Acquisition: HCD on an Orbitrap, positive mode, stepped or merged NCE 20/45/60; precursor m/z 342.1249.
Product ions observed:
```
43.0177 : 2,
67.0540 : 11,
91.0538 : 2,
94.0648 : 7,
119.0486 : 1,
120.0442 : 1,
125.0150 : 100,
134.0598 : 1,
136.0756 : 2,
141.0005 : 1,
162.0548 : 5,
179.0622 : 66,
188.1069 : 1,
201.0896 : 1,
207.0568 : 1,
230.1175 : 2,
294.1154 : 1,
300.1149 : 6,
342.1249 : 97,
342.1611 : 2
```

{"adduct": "[M+H]+", "formula": "C20H20ClNO2", "smiles": "CC(=O)c1cccc(NC(=O)C2(c3ccc(Cl)cc3)CCCC2)c1"}
